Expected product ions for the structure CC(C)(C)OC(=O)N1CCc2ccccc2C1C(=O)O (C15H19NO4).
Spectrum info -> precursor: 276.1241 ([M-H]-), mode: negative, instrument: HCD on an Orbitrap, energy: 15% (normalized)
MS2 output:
146.060:100 (C9H8NO-), 175.063:11 (C10H9NO2-), 130.066:10 (C9H8N-), 232.133:10 (C14H18NO2-), 119.050:10 (C8H7O-), 73.065:6 (C4H9O-), 117.055:6, 246.113:5 (C14H16NO3-), 128.050:3 (C9H6N-), 41.998:3 (CNO-), 133.050:3, 176.071:3 (C10H10NO2-)
